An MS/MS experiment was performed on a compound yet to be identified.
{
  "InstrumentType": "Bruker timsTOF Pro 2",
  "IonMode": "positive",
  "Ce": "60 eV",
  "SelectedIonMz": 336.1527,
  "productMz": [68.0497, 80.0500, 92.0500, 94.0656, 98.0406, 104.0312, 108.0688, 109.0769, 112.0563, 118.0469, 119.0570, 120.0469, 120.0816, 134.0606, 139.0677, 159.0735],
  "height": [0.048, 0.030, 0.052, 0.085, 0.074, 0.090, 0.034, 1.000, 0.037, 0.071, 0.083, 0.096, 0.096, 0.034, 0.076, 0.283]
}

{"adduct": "[M+H]+", "neutral_mass": "335.1445", "precursor_ion": "C17H20F2N3O2+", "fragments": "159.0735 C7H9F2N2+, 134.0606 C8H8NO+, 94.0656 C6H8N+, 92.0500 C6H6N+, 68.0497 C4H6N+", "formula": "C17H19F2N3O2", "rdbe": "9", "groups": "amide; benzene ring; pyrazole", "smiles": "C(=O)(Cc1c(C)nn(C(F)F)c1C)N1c2ccccc2OCC1C"}
